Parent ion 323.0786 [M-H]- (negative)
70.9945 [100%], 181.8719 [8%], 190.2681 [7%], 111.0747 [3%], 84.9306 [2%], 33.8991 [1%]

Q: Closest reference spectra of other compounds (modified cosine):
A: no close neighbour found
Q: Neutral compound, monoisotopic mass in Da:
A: 324.0856
Q: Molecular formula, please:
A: C14H14F2N4OS
Q: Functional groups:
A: amide; aniline nitrogen; benzene ring; pyrrolidine; aryl fluoride
Q: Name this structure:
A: N-[1-(2,4-difluorophenyl)pyrrolidin-3-yl]-4-methyl-1,2,3-thiadiazole-5-carboxamide
Q: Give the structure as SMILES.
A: Cc1nnsc1C(=O)NC1CCN(c2ccc(F)cc2F)C1
Q: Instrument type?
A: Bruker timsTOF Pro 2
Q: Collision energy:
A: 60 eV
Q: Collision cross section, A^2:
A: 193.8
